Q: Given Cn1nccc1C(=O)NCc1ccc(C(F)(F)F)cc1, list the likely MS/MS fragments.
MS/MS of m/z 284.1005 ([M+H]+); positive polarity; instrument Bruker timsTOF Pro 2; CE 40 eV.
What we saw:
[
83.0613	13% <C4H7N2+>
109.0441	20% <C7H6F+>
159.0425	100% <C8H6F3+>
]
